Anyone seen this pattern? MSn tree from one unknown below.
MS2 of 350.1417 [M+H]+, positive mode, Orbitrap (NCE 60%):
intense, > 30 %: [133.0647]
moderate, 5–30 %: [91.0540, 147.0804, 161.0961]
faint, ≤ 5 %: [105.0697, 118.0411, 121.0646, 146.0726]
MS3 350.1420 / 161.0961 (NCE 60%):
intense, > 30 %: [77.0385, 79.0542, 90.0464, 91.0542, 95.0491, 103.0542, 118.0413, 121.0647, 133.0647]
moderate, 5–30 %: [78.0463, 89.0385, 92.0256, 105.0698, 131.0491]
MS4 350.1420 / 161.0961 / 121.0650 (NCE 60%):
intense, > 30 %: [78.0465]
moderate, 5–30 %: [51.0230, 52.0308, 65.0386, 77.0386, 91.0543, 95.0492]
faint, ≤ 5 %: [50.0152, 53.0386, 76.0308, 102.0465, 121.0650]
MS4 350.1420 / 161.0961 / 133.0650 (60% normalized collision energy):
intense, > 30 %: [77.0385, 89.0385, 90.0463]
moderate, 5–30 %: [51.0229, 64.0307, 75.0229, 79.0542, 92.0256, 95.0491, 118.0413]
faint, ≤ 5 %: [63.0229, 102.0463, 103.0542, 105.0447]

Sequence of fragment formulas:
C18H24NO4S+, minus C7H11NO3S gives C11H13O+, minus C3H4 gives C8H9O+
C18H24NO4S+, minus C7H11NO3S gives C11H13O+, minus C2H4 gives C9H9O+
Formula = C18H23NO4S
Smiles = COc1ccc(C2(C(=O)N3CC4CCS(=O)(=O)C4C3)CCC2)cc1
